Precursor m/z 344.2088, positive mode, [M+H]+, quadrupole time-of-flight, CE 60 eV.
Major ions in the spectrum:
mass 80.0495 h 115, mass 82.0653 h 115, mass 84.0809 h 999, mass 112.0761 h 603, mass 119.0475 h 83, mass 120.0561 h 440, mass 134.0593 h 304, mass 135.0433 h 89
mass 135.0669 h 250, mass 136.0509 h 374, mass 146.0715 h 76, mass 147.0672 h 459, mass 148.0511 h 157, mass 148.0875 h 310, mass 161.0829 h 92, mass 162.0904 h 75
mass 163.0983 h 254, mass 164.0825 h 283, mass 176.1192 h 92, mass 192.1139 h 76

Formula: C18H25N5O2
Smiles: CCN(CC)c1ccc(-c2noc(C3CCCN(C(C)=O)C3)n2)cn1
